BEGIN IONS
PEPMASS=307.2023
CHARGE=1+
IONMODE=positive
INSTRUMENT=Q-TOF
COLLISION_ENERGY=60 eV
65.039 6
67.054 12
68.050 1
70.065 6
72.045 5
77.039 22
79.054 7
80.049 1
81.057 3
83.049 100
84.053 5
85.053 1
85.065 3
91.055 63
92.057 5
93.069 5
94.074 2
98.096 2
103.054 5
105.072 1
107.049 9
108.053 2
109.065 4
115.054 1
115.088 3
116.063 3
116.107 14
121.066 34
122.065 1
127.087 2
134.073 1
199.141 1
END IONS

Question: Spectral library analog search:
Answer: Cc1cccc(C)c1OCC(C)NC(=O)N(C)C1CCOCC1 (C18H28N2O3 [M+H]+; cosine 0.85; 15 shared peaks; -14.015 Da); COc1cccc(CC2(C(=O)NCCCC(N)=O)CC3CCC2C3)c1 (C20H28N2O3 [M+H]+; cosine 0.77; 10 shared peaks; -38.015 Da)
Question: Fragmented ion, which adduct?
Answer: [M+H]+
Question: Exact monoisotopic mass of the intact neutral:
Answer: 306.1943
Question: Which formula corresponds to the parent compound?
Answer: C17H26N2O3
Question: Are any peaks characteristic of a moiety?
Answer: 77.039 = phenyl
Question: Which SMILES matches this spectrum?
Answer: Cc1ccc(OCC(C)NC(=O)N(C)CC2CCOC2)cc1
